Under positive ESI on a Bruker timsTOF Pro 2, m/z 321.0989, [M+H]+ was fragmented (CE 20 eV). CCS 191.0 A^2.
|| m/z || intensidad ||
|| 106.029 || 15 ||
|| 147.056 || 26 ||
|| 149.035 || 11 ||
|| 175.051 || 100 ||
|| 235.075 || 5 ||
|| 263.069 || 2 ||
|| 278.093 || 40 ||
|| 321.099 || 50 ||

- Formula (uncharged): C17H12N4O3
- Elucidated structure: COc1ccc(-c2noc(-c3cc(-c4cccnc4)on3)n2)cc1
